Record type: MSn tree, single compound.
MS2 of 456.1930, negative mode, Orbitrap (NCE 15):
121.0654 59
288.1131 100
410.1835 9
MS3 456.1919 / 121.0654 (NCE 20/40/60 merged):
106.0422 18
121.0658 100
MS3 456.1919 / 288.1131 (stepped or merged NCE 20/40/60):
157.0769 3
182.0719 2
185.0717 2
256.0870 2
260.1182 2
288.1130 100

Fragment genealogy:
C27H26N3O4-, minus C19H17N3O3 gives C8H9O-
C27H26N3O4-, minus C9H12O3 gives C18H14N3O-
Adduct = [M+HCOO]-
Formula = C26H25N3O2
Smiles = CCc1ccc(OCc2ccccc2C(=O)Nc2ccc3nc(C)cc(N)c3c2)cc1
